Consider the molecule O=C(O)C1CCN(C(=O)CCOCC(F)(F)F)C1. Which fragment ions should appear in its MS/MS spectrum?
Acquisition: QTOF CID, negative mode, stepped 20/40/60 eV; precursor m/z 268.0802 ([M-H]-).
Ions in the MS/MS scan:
abundant [> 30 %]: [168.067 [C8H10NO3-]]
less abundant [5–30 %]: [68.996 [CF3-], 70.030 [C3H4NO-], 79.001 [C2HF2O-], 99.008 [C4H3O3-], 114.056 [C5H8NO2-], 124.077 [C7H10NO-], 268.080 [C10H13F3NO4-]]
